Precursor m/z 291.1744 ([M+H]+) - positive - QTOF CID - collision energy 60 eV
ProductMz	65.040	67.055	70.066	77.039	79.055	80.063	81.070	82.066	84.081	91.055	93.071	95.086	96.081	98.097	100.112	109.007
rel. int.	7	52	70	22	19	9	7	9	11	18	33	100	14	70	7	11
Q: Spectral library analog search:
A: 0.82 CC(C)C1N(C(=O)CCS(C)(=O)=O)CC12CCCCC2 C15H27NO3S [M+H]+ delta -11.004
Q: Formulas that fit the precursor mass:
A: C13H23F5O (+0.7 ppm), C13H26N2O3S (+2.4 ppm), C16H22F4 (+4.7 ppm); 13 CHNOPSFCl formulas within 10 ppm
Q: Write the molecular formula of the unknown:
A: C13H26N2O3S
Q: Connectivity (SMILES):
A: CC1(CO)CCCC1NS(=O)(=O)N1CCCCCC1
